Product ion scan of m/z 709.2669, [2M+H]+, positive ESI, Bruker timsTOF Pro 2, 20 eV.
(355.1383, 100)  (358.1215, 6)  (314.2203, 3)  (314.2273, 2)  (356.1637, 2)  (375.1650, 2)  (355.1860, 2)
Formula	C16H17F3N4O2
